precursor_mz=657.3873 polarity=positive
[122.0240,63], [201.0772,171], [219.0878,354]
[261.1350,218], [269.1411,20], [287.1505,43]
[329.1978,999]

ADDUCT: [2M+H]+
NEUTRAL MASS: 328.1899
FORMULA: C18H24N4O2
PRECURSOR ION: C36H49N8O4+
FRAGMENTS: 329.1978 C18H25N4O2+, 287.1505 C15H19N4O2+, 261.1350 C13H17N4O2+, 219.0878 C10H11N4O2+, 201.0772 C10H9N4O+, 122.0240 C6H4NO2+
NAME: N-(1-cyclopentyl-5-methyl-1H-pyrazol-4-yl)-6-(propan-2-yloxy)pyridine-2-carboxamide
SMILES: Cc1c(NC(=O)c2cccc(OC(C)C)n2)cnn1C1CCCC1
INSTRUMENT: Bruker timsTOF Pro 2
COLLISION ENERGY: 20/40/60 eV combined
CCS: 271.8
